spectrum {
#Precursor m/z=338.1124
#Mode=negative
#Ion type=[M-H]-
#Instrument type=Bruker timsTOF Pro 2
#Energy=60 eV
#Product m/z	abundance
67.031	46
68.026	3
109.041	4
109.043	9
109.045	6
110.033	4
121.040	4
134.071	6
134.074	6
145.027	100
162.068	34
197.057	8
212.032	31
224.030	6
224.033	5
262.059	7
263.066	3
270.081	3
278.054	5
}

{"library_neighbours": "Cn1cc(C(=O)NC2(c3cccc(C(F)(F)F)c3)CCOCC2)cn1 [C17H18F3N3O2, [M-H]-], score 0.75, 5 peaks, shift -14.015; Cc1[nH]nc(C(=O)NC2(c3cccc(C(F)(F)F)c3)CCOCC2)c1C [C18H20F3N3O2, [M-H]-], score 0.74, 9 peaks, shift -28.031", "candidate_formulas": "C11H22N3O7P (+0.4 ppm), C16H16F3N3O2 (+0.6 ppm), C10H18FN5O7 (+1.9 ppm), C8H20F3N5O4S (+2.6 ppm); 64 CHNOPSFCl formulas within 10 ppm", "formula": "C16H16F3N3O2", "groups": "amide; benzene ring; pyrazole; trifluoromethyl", "smiles": "O=C(NC1(c2cccc(C(F)(F)F)c2)CCOCC1)c1cc[nH]n1", "name": "N-{4-[3-(trifluoromethyl)phenyl]oxan-4-yl}-1H-pyrazole-3-carboxamide"}
